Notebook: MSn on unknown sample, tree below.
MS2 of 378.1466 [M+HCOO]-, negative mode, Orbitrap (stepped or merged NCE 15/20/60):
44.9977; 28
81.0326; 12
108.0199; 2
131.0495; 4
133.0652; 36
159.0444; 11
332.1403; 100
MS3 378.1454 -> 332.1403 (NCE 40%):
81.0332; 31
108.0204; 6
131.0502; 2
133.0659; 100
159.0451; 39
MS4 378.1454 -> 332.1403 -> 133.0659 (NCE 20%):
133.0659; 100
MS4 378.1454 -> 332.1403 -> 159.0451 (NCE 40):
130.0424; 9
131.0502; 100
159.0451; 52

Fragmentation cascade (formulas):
C21H20N3O4- -(CH2O2)-> C20H18N3O2- -(C11H9N3O)-> C9H9O-
C21H20N3O4- -(CH2O2)-> C20H18N3O2- -(C10H11N3)-> C10H7O2-
Formula	C20H19N3O2
Smiles	O=C(Nc1cnn(Cc2ccccc2)c1)C1CCOc2ccccc21
